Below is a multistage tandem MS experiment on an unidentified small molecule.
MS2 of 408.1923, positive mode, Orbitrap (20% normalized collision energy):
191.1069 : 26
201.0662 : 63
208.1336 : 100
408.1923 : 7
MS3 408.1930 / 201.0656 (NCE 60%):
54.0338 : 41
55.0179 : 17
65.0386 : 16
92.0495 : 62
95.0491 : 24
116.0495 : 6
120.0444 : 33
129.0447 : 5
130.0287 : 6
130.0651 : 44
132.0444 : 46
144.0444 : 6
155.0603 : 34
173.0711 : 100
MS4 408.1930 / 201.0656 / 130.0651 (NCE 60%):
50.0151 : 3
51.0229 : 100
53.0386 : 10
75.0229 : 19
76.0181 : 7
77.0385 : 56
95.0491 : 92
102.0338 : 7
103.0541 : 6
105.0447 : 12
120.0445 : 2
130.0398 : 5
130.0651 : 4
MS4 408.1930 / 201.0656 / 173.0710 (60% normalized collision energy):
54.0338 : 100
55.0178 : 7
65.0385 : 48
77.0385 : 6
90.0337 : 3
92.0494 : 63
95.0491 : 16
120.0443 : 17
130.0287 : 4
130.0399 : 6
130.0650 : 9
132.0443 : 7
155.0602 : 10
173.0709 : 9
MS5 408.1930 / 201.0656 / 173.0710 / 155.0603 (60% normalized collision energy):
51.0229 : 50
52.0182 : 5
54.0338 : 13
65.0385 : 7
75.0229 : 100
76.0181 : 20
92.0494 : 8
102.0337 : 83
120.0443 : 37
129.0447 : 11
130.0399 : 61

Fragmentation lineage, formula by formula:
C23H26N3O4+, minus C12H17NO2 gives C11H9N2O2+, minus C2HNO2 gives C9H8N+
C23H26N3O4+, minus C12H17NO2 gives C11H9N2O2+, minus CO gives C10H9N2O+, minus H2O gives C10H7N2+
1. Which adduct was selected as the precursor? [M+H]+
2. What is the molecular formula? C23H25N3O4
3. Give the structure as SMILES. O=c1nc(CCC(=O)N2CCCC2c2ccc(OC)c(OC)c2)[nH]c2ccccc12
